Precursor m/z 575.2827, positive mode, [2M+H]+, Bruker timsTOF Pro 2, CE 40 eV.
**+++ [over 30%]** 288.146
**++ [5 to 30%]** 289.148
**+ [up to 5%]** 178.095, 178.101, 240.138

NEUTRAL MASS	287.1382
FORMULA	C14H17N5O2
